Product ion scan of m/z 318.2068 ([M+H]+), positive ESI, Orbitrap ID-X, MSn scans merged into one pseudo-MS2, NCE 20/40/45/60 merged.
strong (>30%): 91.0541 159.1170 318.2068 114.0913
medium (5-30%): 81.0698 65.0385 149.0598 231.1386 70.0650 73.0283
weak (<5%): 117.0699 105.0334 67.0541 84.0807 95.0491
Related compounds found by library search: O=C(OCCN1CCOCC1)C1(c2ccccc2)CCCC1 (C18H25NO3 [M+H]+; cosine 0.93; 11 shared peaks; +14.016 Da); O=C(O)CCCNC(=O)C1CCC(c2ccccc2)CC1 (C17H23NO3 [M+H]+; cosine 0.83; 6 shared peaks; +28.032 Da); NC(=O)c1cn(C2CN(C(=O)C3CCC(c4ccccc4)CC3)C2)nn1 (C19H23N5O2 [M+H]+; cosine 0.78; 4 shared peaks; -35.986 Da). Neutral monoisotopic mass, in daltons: 317.1991. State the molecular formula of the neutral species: C19H27NO3. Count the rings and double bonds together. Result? 7. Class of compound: Oxazinanes / Morpholines. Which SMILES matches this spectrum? O=C(OCCN1CCOCC1)C1(c2ccccc2)CCCCC1.
